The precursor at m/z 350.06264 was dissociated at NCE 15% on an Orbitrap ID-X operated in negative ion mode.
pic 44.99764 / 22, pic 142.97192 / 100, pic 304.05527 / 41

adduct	[M+HCOO]-
candidate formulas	C11H13F2N3O3S (-0.4 ppm), C16H16ClNOS (+1.1 ppm), C14H15N3OS2 (-4.0 ppm); 28 CHNOPSFCl formulas within 5 ppm
formula	C16H16ClNOS
smiles	Cc1ccc(NC(=O)CCSc2ccc(Cl)cc2)cc1
